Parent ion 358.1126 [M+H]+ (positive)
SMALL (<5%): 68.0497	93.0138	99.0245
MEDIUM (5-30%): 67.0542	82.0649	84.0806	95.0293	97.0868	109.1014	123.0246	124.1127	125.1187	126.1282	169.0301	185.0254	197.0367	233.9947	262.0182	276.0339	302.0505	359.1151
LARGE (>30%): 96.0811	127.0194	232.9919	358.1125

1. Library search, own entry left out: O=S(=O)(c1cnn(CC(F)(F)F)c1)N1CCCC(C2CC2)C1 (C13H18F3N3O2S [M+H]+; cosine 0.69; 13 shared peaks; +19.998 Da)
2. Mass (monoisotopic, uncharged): 357.1046
3. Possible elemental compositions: C16H20FNO5S (+2.0 ppm), C10H21FN5O4PS (+4.9 ppm), C20H20FNS2 (+9.0 ppm); 92 CHNOPSFCl formulas within 10 ppm
4. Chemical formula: C16H20FNO5S
5. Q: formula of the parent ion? C16H21FNO5S+
6. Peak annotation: 232.9919 C8H6FO5S+, 124.1127 C8H14N+, 96.0811 C6H10N+
7. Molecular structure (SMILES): O=C(O)COc1ccc(S(=O)(=O)N2CCCC(C3CC3)C2)cc1F
8. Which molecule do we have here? 2-{4-[(3-cyclopropylpiperidin-1-yl)sulfonyl]-2-fluorophenoxy}acetic acid
9. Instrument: Bruker timsTOF Pro 2
10. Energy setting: stepped 20/40/60 eV
11. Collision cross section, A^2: 179.9
